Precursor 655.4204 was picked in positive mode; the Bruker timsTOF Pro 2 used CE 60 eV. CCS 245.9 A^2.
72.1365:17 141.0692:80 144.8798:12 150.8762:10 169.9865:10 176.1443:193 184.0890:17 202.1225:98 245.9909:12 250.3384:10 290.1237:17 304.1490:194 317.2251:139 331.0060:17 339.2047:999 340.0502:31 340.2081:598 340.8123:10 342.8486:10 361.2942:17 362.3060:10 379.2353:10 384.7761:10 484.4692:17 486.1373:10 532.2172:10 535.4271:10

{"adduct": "[2M+Na]+", "formula": "C19H28N2O2", "fragments": "339.2047 C19H28N2NaO2+, 202.1225 C13H16NO+, 176.1443 C12H18N+", "rdbe": "7", "smiles": "Cc1ccccc1CC1CCCN1C(=O)NC1CCC(O)CC1", "name": "2-[(2-methylphenyl)methyl]-N-[(1r,4r)-4-hydroxycyclohexyl]pyrrolidine-1-carboxamide"}
